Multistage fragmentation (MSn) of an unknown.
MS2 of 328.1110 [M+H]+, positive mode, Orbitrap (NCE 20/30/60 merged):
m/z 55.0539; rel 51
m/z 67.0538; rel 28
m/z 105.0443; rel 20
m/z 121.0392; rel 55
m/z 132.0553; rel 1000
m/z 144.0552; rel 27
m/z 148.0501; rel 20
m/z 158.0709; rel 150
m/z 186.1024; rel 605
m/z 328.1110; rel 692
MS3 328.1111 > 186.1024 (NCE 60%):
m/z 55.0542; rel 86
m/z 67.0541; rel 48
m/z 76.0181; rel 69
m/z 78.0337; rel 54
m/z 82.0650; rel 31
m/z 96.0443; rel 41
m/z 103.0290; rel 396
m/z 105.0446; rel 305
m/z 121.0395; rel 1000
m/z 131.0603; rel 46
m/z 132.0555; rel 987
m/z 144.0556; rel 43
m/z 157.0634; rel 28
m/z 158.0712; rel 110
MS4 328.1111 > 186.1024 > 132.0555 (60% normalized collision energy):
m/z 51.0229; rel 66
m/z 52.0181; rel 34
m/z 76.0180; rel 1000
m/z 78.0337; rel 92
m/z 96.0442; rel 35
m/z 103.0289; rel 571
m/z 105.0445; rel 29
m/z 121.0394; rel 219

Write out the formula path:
C17H18N3O2S+ -(C6H6O2S)-> C11H12N3+ -(C4H6)-> C7H6N3+
{"formula": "C17H17N3O2S", "smiles": "N#Cc1cccc(N2CCC(S(=O)(=O)c3ccccc3)CC2)n1"}
